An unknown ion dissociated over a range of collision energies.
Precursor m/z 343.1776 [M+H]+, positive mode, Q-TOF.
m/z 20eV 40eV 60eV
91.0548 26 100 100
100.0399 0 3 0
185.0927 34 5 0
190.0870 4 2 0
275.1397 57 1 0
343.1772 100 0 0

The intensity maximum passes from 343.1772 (C18H23N4O3+) at low energy to 91.0548 (C7H7+) at high energy.
Q: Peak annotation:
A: 275.1397 C15H19N2O3+; 185.0927 C8H13N2O3+; 91.0548 C7H7+
Q: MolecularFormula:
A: C18H22N4O3
Q: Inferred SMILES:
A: O=C(NCCCn1cccn1)C1COCC(=O)N1Cc1ccccc1
